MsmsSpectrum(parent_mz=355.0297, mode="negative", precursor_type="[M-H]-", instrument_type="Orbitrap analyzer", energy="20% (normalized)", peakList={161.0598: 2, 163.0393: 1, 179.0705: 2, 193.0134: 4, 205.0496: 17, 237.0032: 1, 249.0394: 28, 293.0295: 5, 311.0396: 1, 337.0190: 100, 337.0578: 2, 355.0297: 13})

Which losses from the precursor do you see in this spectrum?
H2O (water) to 337.0190
Which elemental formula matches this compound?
C14H12O11
Structural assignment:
O=C(O)CC(C(=O)O)C1c2c(cc(O)c(O)c2O)C(=O)OC1C(=O)O
Chemical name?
(2R)-2-[(3S)-3-carboxy-5,6,7-trihydroxy-1-oxo-3,4-dihydro-1H-2-benzopyran-4-yl]butanedioic acid
